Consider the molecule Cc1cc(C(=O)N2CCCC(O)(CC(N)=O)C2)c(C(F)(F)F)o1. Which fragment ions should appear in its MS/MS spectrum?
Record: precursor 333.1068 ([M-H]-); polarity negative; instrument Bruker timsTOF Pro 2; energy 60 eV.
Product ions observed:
- 30-100%: 146.025
- 5-30%: 158.061 [C10H8NO-] / 68.997 [C3HO2-] / 162.022 / 148.041 / 91.019 [C6H3O-] / 171.034
Collision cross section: 168.2
